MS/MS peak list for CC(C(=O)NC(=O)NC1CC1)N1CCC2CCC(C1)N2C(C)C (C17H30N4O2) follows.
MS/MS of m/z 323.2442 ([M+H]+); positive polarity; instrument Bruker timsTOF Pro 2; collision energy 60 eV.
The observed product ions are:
68.050/9 <C4H6N+>
72.081/11 <C4H10N+>
81.070/8 <C6H9+>
82.065/38 <C5H8N+>
84.081/22 <C5H10N+>
86.097/100 <C5H12N+>
96.081/17 <C6H10N+>
98.097/19 <C6H12N+>
110.097/31 <C7H12N+>
124.112/23 <C8H14N+>
126.127/10 <C8H16N+>
153.140/19 <C9H17N2+>
Ion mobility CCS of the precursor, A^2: 175.6
